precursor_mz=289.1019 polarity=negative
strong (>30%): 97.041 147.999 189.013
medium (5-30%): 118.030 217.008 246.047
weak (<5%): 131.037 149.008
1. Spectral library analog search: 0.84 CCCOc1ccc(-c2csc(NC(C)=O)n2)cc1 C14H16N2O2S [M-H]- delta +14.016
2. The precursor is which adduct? [M-H]-
3. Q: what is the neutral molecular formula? C15H18N2O2S
4. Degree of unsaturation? 8
5. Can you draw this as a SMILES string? N(C(=O)CC)c1nc(-c2ccc(OCCC)cc2)cs1
6. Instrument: Bruker timsTOF Pro 2
7. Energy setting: 40 eV
8. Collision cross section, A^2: 179.0
